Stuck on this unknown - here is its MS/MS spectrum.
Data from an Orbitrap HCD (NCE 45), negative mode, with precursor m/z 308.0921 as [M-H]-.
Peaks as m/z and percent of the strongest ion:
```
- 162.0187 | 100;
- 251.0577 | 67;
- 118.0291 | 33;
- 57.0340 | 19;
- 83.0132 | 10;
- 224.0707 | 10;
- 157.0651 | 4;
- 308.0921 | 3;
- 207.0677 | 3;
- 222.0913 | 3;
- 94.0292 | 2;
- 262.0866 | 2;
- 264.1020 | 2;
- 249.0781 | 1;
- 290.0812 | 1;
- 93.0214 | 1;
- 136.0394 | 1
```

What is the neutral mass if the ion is [M-H]-? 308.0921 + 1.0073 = 309.0994 Da.
We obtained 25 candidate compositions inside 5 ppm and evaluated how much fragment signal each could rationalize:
C13H16ClN5O2 +0.4 ppm, 100%
C12H16N5O3P +1.0 ppm, 99%
C18H15NO4 -2.4 ppm, 100%
C11H12FN7O3 +2.6 ppm, 98%
Coverage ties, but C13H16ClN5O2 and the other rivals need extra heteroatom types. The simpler C18H15NO4 is right (-2.4 ppm; RDBE 12).
Reading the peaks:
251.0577 C15H9NO3-, loss of C3H5O
224.0707 C14H10NO2-, loss of C4H4O2
222.0913 C15H12NO-, loss of C3H2O3
162.0187 C8H4NO3-, loss of C10H10O
118.0291 C7H4NO-, loss of C11H10O3
57.0340 C3H5O-, loss of C15H9NO3
Output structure CC(=O)CC(c1ccccc1)c1c(O)c2ncccc2oc1=O, formula C18H15NO4.
